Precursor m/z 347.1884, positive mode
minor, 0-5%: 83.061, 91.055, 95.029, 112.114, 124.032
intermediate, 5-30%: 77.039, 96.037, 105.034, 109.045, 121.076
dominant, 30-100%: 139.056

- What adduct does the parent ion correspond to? [M+H]+
- Suggest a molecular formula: C18H23FN4O2
- MS2 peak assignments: 139.056 C8H8FO+; 105.034 C7H5O+; 77.039 C6H5+
- Candidate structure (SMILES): COc1ccc(CNCC2CC(=O)N(C)C2c2nccn2C)cc1F
- Which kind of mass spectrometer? Bruker timsTOF Pro 2
- CE: 60 eV
- Collision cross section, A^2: 179.5
